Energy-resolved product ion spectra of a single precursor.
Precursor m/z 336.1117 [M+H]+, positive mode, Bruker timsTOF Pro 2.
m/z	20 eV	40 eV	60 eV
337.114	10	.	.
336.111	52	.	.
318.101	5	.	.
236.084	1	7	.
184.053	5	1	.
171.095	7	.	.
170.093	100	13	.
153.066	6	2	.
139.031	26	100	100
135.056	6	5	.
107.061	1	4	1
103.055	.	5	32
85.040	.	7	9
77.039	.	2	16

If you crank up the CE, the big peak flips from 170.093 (C7H12N3O2+) to 139.031 (C8H8Cl+).
- Major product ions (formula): 170.093 C7H12N3O2+; 139.031 C8H8Cl+; 103.055 C8H7+; 77.039 C6H5+
- Molecular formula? C16H18ClN3O3
- Translate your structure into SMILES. Cc1cccc(CC(=O)NC2COCC2Oc2cn[nH]c2)c1Cl
- Compound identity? 2-(2-chloro-3-methylphenyl)-N-[(3S,4S)-4-(1H-pyrazol-4-yloxy)oxolan-3-yl]acetamide
